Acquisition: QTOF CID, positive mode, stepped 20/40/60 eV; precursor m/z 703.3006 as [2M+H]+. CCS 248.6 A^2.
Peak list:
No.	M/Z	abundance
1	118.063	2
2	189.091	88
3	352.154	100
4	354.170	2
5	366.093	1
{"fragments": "352.154 C21H22NO4+, 189.091 C12H13O2+", "formula": "C21H21NO4", "groups": "carboxylic acid; amide; benzene ring", "smiles": "O=C(O)C1CN(C(=O)c2ccc(C3CCOCC3)cc2)c2ccccc21", "name": "1-[4-(oxan-4-yl)benzoyl]-2,3-dihydro-1H-indole-3-carboxylic acid"}
